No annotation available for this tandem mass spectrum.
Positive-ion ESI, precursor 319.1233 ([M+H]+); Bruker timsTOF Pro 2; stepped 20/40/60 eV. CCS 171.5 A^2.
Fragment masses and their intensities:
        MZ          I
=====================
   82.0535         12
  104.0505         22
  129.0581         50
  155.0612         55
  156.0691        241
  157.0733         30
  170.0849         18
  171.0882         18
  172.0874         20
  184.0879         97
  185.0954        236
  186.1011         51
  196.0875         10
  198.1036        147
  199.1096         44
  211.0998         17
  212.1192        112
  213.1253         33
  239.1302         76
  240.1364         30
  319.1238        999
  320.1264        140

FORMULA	C15H18N4O2S
SMILES	n1c(N2CCN(S(C)(=O)=O)CC2)ccnc1-c1ccccc1
NAME	4-(4-methanesulfonylpiperazin-1-yl)-2-phenylpyrimidine
